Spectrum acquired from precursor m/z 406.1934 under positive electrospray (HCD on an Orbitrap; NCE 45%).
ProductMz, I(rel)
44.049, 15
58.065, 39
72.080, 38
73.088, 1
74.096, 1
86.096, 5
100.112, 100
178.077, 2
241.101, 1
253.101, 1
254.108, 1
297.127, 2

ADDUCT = [M+H]+
FORMULA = C26H28ClNO
SMILES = CCN(CC)CCOc1ccc(C(=C(Cl)c2ccccc2)c2ccccc2)cc1
NAME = Enclomiphene
